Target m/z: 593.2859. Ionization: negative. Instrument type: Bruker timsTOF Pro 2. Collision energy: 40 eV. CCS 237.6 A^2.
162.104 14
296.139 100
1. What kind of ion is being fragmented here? [2M-H]-
2. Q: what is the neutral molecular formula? C17H19N3O2
3. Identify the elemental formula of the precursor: C34H37N6O4-
4. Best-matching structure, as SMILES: Cc1ccnc(C(NC(=O)Cc2ccc(O)cc2)C2CC2)n1
